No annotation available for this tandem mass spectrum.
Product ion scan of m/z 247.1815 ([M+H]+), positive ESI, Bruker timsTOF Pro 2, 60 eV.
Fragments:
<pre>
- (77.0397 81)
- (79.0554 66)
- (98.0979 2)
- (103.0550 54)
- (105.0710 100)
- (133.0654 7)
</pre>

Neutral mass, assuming [M+H]+: 247.1815 - 1.0073 = 246.1742 Da.
Formula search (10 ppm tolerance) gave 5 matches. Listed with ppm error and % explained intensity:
C12H23FN2O2 -0.5 ppm, 1%
C13H27O2P -2.6 ppm, 0%
C14H27ClO -3.3 ppm, 0%
C15H22N2O +4.1 ppm, 100%
C12H26N2OS -9.6 ppm, 1%
Fragment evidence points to C15H22N2O; deviation +4.1 ppm, 6 rings plus double bonds.
Taking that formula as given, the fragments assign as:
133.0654 C9H9O+, loss of C6H14N2
105.0710 C8H9+, loss of C7H14N2O
103.0550 C8H7+, loss of C7H16N2O
79.0554 C6H7+, loss of C9H16N2O
77.0397 C6H5+, loss of C9H18N2O; phenyl
Possible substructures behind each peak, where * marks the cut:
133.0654 *C(=O)c1cc(C)ccc1C
105.0710 *c1cc(C)ccc1C
103.0550 *c1cc(C)ccc1C
Conclusion: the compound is Cc1ccc(C)c(C(=O)NC2CNCCC2C)c1, formula C15H22N2O.
